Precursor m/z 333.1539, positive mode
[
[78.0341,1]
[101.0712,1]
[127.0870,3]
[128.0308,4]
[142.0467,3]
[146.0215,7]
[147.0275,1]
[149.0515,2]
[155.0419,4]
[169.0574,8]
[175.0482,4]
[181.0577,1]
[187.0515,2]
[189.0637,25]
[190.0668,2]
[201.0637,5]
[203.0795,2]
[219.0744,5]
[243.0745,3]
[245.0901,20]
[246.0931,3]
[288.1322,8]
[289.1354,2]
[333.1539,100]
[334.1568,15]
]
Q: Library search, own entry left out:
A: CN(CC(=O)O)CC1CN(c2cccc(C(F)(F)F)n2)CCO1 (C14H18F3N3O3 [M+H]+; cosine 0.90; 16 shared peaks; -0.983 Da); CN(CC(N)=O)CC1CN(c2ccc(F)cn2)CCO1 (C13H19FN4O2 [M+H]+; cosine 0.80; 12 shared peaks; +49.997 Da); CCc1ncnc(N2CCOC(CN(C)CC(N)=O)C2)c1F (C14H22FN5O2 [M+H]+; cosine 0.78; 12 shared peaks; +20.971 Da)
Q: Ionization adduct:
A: [M+H]+
Q: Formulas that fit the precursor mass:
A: C14H19F3N4O2 (+1.8 ppm), C11H21ClN8O2 (-2.9 ppm), C16H26ClFN2S (-6.9 ppm), C12H27F2N2O2PS (-9.8 ppm); 52 CHNOPSFCl formulas within 10 ppm
Q: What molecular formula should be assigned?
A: C14H19F3N4O2
Q: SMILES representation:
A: CN(CC(N)=O)CC1CN(c2cccc(C(F)(F)F)n2)CCO1
Q: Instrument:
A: Bruker timsTOF Pro 2
Q: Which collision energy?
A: 20/40/60 eV combined
Q: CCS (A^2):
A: 165.0
